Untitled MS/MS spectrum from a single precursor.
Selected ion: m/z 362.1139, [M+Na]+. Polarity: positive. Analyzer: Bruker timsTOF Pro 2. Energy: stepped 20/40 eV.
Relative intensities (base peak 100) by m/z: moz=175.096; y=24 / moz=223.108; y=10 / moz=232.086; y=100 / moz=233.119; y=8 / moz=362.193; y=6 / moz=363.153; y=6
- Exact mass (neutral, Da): 339.1237
- What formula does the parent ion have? C17H22ClNNaO4+
- Which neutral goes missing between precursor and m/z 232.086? C5H6O4
- Which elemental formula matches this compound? C17H22ClNO4
- What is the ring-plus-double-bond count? 7
- Functional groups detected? carboxylic acid; amide; methoxy; benzene ring; piperidine; aryl chloride
- Enter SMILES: COC(C)(C(=O)O)C(=O)N1CCC(Cc2ccccc2Cl)CC1
- Identify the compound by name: 3-{4-[(2-chlorophenyl)methyl]piperidin-1-yl}-2-methoxy-2-methyl-3-oxopropanoic acid
